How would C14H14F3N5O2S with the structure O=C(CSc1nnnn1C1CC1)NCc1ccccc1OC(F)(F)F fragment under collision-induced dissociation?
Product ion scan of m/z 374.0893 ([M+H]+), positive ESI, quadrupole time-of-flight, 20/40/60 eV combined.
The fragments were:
71.990:2[C2H2NS+] 83.029:10 83.061:3 109.045:100 175.037:84[C8H6F3O+] 183.034:12 207.009:25 232.059:4 236.036:15 264.031:24[C10H9F3NO2S+] 331.072:2 374.090:22[C14H15F3N5O2S+]
CCS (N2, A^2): 178.8
